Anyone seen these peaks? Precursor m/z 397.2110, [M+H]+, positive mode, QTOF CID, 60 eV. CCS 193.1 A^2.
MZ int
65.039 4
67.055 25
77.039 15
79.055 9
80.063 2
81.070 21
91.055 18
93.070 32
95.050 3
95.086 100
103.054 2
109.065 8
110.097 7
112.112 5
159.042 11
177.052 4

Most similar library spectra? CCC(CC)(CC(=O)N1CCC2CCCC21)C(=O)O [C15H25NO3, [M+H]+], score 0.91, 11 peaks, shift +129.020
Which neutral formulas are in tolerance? C23H31ClF2O (+1.4 ppm), C21H27F3N2O2 (+3.2 ppm), C17H34Cl2N4O2 (-5.4 ppm); 77 CHNOPSFCl formulas within 10 ppm
Deduce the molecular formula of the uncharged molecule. C21H27F3N2O2
Determine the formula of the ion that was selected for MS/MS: C21H28F3N2O2+
Double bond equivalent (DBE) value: 8
Structural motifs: urea; benzene ring; pyrrolidine; trifluoromethyl
In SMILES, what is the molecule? N1(C(=O)NCC2(c3cccc(C(F)(F)F)c3)CCOCC2)CCC2(CCC2)C1
Assigned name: N-({4-[3-(trifluoromethyl)phenyl]oxan-4-yl}methyl)-6-azaspiro[3.4]octane-6-carboxamide
